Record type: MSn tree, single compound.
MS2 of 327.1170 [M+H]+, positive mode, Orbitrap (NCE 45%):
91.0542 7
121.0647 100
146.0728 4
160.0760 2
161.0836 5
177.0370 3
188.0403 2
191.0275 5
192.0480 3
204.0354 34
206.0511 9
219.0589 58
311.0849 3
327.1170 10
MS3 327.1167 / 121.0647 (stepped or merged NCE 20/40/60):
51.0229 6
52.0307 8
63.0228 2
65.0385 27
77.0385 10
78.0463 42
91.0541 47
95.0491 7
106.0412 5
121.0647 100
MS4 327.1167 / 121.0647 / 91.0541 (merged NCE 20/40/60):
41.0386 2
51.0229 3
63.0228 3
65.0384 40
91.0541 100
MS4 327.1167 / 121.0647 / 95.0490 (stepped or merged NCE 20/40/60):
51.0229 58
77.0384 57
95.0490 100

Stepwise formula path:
C18H19N2O2S+, minus C10H10N2OS gives C8H9O+, minus CH2O gives C7H7+
C18H19N2O2S+, minus C10H10N2OS gives C8H9O+, minus C2H2 gives C6H7O+
Q: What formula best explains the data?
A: C18H18N2O2S
Q: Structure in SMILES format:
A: COc1ccc(Nc2nc(Cc3cccc(OC)c3)cs2)cc1
